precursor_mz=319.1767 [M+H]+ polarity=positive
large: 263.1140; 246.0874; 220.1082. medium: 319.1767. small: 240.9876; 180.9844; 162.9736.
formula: C16H22N4O3
fragments: 263.1140 C12H15N4O3+; 246.0874 C12H12N3O3+; 220.1082 C11H14N3O2+
smiles: c1coc(-c2nnc(C3CCN(C(=O)NC(C)(C)C)CC3)o2)c1
instrument: Orbitrap ID-X
collision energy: NCE 15%
